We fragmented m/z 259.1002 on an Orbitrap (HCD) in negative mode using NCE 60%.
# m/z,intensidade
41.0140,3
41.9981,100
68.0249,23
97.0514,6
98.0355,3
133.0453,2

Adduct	[M-H]-
Neutral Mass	260.1073
Formula	C13H13FN4O
Precursor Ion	C13H12FN4O-
Diagnostic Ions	41.9981 = cyanate
Smiles	O=C(NCc1ncn[nH]1)C1CC1c1ccc(F)cc1
Name	(1R,2R)-2-(4-fluorophenyl)-N-[(4H-1,2,4-triazol-3-yl)methyl]cyclopropane-1-carboxamide
